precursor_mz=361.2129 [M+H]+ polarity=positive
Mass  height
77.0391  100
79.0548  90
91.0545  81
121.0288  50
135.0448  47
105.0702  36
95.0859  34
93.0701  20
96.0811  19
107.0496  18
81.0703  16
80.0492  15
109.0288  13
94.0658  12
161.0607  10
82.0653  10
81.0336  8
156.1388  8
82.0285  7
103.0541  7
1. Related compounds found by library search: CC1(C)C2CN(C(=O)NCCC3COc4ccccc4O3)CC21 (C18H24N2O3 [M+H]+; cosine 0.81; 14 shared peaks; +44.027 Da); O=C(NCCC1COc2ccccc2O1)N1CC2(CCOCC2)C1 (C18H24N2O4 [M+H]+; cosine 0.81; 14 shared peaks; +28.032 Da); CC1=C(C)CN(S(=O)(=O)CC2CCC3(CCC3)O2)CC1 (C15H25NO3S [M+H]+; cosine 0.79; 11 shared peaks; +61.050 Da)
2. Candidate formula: C20H28N2O4
3. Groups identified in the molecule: methoxy, urea, benzene ring
4. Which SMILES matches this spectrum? C1(COC)(C2CCC2)CN(C(=O)NCCC2COc3ccccc3O2)C1
5. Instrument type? Bruker timsTOF Pro 2
6. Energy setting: 60 eV
7. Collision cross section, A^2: 190.0
